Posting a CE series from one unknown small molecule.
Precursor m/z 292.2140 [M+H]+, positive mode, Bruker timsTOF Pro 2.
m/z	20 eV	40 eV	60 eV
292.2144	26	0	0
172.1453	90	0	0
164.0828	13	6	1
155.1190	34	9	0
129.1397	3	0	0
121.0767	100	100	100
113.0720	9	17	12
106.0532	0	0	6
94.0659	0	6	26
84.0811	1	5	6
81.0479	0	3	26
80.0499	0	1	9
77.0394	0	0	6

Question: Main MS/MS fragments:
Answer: 172.1453 C8H18N3O+; 164.0828 C8H10N3O+; 155.1190 C8H15N2O+; 121.0767 C7H9N2+; 113.0720 C5H9N2O+; 94.0659 C6H8N+
Question: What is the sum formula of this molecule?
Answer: C15H25N5O
Question: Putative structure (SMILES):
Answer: CC1CN(C(=O)NC2CCCn3nccc32)CC1N(C)C
